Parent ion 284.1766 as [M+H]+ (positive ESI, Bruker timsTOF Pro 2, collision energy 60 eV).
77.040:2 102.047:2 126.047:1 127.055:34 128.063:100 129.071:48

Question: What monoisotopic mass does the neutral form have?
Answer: 283.1685
Question: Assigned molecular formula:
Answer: C17H21N3O
Question: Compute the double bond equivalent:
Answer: 9
Question: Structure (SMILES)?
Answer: CC(C)(C)c1nc(CN2C3CCC2c2ccccc23)no1
